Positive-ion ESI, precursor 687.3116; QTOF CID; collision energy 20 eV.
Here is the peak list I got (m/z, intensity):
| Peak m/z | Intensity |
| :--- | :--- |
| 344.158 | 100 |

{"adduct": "[2M+H]+", "formula": "C16H20F3N3O2"}
